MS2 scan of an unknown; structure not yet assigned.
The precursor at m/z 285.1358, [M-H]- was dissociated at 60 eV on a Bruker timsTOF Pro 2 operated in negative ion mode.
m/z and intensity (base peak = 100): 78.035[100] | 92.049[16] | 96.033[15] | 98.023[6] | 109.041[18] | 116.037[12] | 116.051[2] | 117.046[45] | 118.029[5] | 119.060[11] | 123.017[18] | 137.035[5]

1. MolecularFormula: C15H18N4O2
2. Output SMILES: Cc1noc(C)c1NC(=O)N(Cc1cccnc1)C1CC1
